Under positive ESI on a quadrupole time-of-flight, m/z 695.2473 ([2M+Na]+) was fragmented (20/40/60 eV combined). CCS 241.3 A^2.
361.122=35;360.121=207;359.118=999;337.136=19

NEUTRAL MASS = 336.1285
FORMULA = C17H18F2N2O3
